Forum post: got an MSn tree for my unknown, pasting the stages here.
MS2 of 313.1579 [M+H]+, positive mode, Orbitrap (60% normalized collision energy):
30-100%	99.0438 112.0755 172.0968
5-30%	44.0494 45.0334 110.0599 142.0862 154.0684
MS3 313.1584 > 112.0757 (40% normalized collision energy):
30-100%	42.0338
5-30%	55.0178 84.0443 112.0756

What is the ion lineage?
C15H25N2O3S+ -(C9H15NO2S)-> C6H10NO+
Q: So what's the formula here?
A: C15H24N2O3S
Q: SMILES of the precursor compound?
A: COC1(C(=O)O)CCN(Cc2nc(C(C)(C)C)cs2)CC1
